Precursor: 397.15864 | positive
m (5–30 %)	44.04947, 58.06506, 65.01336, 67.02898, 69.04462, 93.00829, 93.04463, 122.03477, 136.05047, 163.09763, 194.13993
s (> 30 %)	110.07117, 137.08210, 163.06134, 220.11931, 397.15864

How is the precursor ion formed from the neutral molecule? [M+H]+. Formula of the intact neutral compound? C17H19F3N6O2. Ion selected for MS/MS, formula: C17H20F3N6O2+. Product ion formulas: 220.11931 C10H14N5O+, 194.13993 C9H16N5+, 163.06134 C7H7N4O+, 137.08210 C6H9N4+, 44.04947 C2H6N+. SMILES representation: CN1CCN(c2cc(NC(=O)Nc3ccc(OC(F)(F)F)cc3)ncn2)CC1. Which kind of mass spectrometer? Orbitrap ID-X, MSn scans merged into one pseudo-MS2. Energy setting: NCE 20/30/40/60 merged.
